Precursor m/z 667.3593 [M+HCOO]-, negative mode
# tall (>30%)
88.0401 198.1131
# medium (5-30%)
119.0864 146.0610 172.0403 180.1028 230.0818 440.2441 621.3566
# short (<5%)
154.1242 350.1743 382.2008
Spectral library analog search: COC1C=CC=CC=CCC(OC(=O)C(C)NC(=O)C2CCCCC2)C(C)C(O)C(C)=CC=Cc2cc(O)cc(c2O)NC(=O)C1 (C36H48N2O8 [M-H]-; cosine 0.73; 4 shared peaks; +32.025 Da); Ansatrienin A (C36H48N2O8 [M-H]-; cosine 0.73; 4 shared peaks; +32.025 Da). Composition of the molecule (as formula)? C36H50N2O7. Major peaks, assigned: 621.3566 C36H49N2O7-, 440.2441 C26H34NO5-, 198.1131 C10H16NO3-, 180.1028 C10H14NO2-, 154.1242 C9H16NO-, 146.0610 C9H8NO-, 88.0401 C3H6NO2-. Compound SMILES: C1=C(C)C(O)C(C)C(OC(=O)C(C)NC(=O)C2CCCCC2)CC=CC=CC=CC(OC)CC(=O)Nc2cc(O)cc(c2)CC1. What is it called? Trienomycin A. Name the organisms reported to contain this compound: Streptomyces seoulensis. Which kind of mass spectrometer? Orbitrap ID-X. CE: NCE 15/20/60 merged.
